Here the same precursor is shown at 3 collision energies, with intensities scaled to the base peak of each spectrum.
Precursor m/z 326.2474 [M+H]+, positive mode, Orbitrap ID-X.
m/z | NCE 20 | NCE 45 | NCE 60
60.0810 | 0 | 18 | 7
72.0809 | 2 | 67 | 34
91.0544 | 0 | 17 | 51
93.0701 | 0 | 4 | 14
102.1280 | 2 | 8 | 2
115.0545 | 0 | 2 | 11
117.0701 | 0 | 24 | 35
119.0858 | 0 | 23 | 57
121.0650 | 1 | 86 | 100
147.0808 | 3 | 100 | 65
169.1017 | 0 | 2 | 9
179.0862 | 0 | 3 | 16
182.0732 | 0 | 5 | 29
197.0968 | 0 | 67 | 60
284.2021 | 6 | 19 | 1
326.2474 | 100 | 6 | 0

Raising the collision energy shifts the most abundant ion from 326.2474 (C22H32NO+) to 121.0650 (C8H9O+).
- Neutral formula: C22H31NO
- Likely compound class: Benzene and substituted derivatives / Diphenylmethanes
- In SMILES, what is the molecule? Cc1ccc(O)c(C(CCN(C(C)C)C(C)C)c2ccccc2)c1
- Putative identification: tolterodine
